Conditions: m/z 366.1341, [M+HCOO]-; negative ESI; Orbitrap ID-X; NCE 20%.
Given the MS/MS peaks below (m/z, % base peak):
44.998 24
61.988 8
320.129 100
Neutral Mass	321.1365
Precursor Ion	C21H20NO5-
Fragments	320.129 C20H18NO3-
Neutral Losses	CH2O2 (formic acid from the adduct) to 320.129
Formula	C20H19NO3
Rdbe	12
Class	Organic oxygen compounds > Organooxygen compounds
Groups	amide; ketone; benzene ring; furan
Smiles	Cc1c(C(=O)c2ccccc2)oc2cc(NC(=O)C(C)C)ccc12
